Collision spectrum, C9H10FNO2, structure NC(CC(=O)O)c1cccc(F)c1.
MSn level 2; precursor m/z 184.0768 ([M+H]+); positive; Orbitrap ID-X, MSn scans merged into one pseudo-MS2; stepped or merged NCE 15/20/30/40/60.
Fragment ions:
43.0177 : 73 = C2H3O+ | 51.0229 : 181 | 75.0228 : 71 = C6H3+ | 77.0384 : 240 = C6H5+ | 95.0490 : 203 |
97.0446 : 999 = C6H6F+ | 113.0396 : 56 | 125.0394 : 674 | 149.0396 : 30 = C9H6FO+ | 167.0502 : 31 = C9H8FO2+
